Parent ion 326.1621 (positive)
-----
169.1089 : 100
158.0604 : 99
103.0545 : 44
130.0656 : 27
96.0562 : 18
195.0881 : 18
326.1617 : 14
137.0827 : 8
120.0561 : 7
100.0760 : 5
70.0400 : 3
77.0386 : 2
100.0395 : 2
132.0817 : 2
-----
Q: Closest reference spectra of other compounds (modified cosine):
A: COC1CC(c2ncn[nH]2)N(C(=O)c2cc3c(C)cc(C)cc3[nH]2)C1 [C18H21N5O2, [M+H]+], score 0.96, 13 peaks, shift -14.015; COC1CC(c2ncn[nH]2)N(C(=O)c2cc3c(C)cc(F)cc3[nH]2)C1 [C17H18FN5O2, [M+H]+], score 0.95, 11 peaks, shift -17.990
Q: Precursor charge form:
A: [M+H]+
Q: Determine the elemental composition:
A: C17H19N5O2
Q: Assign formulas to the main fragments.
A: 169.1089 C7H13N4O+; 158.0604 C10H8NO+; 130.0656 C9H8N+
Q: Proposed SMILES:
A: COC1CC(c2ncn[nH]2)N(C(=O)c2cc3ccc(C)cc3[nH]2)C1
Q: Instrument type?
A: Bruker timsTOF Pro 2
Q: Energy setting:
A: 20/40/60 eV combined
Q: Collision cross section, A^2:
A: 179.8
